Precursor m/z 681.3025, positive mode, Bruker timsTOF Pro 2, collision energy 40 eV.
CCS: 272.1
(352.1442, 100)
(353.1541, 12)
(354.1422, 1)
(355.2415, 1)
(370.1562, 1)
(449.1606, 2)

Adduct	[2M+Na]+
Formula	C18H23N3OS
